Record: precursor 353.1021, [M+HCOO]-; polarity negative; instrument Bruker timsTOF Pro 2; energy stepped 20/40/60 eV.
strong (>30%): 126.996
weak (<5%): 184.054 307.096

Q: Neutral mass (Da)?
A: 308.1040
Q: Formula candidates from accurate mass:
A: C14H17ClN4O2 (-0.3 ppm), C10H18FN4O4P (-3.5 ppm), C12H13F5N4 (-6.9 ppm), C8H19ClF2N4O4 (-7.8 ppm), C10H12F4N6O (+9.8 ppm); 54 CHNOPSFCl formulas within 10 ppm
Q: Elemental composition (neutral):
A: C14H17ClN4O2
Q: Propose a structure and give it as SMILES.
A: CC(CNC(=O)Nc1cnn(C)c1)Oc1ccccc1Cl
